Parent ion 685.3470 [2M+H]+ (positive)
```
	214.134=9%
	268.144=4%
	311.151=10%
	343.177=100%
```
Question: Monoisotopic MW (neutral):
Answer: 342.1692
Question: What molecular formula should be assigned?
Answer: C18H22N4O3
Question: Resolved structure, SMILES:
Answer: COC(=O)NCCC(=O)Nc1ccc(-c2ncc3n2CCCC3)cc1
Question: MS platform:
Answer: Bruker timsTOF Pro 2
Question: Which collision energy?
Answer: 60 eV
Question: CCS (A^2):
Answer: 258.6
